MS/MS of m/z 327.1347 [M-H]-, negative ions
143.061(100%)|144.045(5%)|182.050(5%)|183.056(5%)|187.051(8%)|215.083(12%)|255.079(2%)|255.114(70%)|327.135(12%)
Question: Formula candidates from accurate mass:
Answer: C18H20N2O4 (-1.0 ppm), C13H21ClN6O2 (+1.6 ppm), C11H26ClN4O3P (-3.4 ppm), C15H21FN2O5 (-4.5 ppm), C11H17F5N6 (-4.6 ppm); 52 CHNOPSFCl formulas within 10 ppm
Question: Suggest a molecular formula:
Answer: C18H20N2O4
Question: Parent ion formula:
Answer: C18H19N2O4-
Question: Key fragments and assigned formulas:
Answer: 255.114 C15H15N2O2-, 215.083 C12H11N2O2-, 143.061 C9H7N2-
Question: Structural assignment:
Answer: CCOC(=O)c1cc(NC(=O)COCC2CC2)c2ccccc2n1
Question: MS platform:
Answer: Bruker timsTOF Pro 2
Question: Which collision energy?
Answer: 40 eV
Question: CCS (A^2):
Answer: 269.1
